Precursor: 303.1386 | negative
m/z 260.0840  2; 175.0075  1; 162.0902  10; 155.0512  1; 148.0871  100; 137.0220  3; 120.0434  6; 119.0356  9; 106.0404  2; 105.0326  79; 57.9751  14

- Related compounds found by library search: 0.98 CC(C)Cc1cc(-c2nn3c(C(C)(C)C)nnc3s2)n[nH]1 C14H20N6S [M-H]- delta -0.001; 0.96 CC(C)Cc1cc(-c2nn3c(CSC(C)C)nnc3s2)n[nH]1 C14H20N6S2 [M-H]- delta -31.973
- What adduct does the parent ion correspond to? [M-H]-
- Exact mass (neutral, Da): 304.1470
- Based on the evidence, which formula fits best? C14H20N6S
- Proposed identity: 3-isobutyl-6-(3-isobutyl-1H-pyrazol-5-yl)[1,2,4]triazolo[3,4-b][1,3,4]thiadiazole
- Annotation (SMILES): CC(C)Cc1cc(-c2nn3c(CC(C)C)nnc3s2)n[nH]1
- Instrument: Orbitrap ID-X
- CE: 60% (normalized)
